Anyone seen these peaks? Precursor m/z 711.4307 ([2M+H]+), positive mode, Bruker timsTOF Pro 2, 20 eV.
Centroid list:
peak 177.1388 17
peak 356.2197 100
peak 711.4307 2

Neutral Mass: 355.2121
Formula: C18H25N7O
Smiles: CC1(C)CN(C(=O)c2nc3n(n2)CCCN3)C1c1nccn1CC1CC1
